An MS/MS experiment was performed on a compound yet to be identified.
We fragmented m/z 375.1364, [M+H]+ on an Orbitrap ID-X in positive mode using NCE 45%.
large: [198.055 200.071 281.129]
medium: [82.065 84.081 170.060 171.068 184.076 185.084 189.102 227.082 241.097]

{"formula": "C19H22N2O4S", "smiles": "CCS(=O)(=O)C1CCN(C(=O)c2cnccc2Oc2ccccc2)CC1"}
